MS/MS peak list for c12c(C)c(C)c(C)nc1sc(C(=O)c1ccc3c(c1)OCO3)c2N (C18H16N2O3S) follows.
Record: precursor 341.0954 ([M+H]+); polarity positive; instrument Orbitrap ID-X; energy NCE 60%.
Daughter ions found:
65.039;4 (C5H5+), 121.028;13 (C7H5O2+), 139.039;4, 147.092;4, 149.023;85 (C8H5O3+), 164.053;22, 166.069;3, 191.064;100 (C10H11N2S+), 192.071;14 (C10H12N2S+), 193.079;8 (C10H13N2S+), 219.059;34 (C11H11N2OS+), 283.090;4 (C16H15N2OS+), 311.085;4 (C17H15N2O2S+), 313.101;5 (C17H17N2O2S+), 325.064;9 (C17H13N2O3S+), 341.095;40 (C18H17N2O3S+)
